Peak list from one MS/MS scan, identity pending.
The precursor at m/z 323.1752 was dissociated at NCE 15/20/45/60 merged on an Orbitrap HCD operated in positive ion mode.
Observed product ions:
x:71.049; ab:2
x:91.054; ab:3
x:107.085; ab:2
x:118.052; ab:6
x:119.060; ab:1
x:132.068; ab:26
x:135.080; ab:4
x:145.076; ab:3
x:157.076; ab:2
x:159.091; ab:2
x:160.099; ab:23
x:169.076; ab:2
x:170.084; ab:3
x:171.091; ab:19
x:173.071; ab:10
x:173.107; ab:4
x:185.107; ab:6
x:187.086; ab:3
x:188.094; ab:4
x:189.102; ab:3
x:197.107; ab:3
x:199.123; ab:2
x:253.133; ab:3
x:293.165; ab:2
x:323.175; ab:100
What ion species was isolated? [M+H]+
Exact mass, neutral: 322.1681
What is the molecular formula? C20H22N2O2
How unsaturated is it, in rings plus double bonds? 11
Can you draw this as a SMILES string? Cc1ccccc1OCCn1c(C2CCCO2)nc2ccccc21
